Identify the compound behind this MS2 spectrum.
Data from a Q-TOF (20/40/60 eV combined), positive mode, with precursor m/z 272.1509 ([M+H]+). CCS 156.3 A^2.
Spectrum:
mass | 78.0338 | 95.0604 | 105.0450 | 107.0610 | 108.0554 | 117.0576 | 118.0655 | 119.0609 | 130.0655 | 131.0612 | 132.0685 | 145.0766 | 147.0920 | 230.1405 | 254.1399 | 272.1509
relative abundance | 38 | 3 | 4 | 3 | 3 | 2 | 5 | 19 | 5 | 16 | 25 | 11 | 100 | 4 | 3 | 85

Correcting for [M+H]+, the parent compound comes out at 272.1509 - 1.0073 = 271.1436 Da.
Accurate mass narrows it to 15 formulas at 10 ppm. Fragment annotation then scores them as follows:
C14H17N5O +1.2 ppm, 100%
C11H18FN5O2 -3.1 ppm, 84%
C12H22N3O2P -4.9 ppm, 84%
C7H22N5O4P +9.9 ppm, 68%
The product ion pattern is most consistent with C14H17N5O (mass error +1.2 ppm, RDBE 9).
Consistent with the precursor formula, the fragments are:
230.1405 C12H16N5+, loss of ketene (C2H2O)
147.0920 C9H11N2+, loss of C5H7N3O
145.0766 C9H9N2+, loss of C5H9N3O
132.0685 C8H8N2+, loss of C6H10N3O
131.0612 C8H7N2+, loss of C6H11N3O
130.0655 C9H8N+, loss of C5H10N4O
119.0609 C7H7N2+, loss of C7H11N3O
118.0655 C8H8N+, loss of C6H10N4O
78.0338 C5H4N+, loss of C9H14N4O
Candidate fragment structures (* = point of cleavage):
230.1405 *Nc1ccn(C2CCN(c3ccccn3)C2)n1
147.0920 *C1CCN(c2ccccn2)C1
145.0766 *C1CCN(c2ccccn2)C1
132.0685 *CCN(C*)c1ccccn1
The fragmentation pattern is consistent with CC(=O)Nc1ccn(C2CCN(c3ccccn3)C2)n1, formula C14H17N5O.
